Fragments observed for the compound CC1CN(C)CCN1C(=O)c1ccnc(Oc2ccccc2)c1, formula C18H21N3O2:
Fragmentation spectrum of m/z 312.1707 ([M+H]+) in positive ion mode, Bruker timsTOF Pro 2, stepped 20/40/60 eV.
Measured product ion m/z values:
77.039 (18, C6H5+), 113.108 (7, C6H13N2+), 115.055 (65), 142.066 (48, C10H8N+), 143.050 (5), 170.061 (14, C11H8NO+), 172.076 (12, C11H10NO+), 198.056 (38, C12H8NO2+), 241.098 (13, C14H13N2O2+), 255.113 (12, C15H15N2O2+), 269.129 (10, C16H17N2O2+), 312.171 (100, C18H22N3O2+)
Collision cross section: 188.4
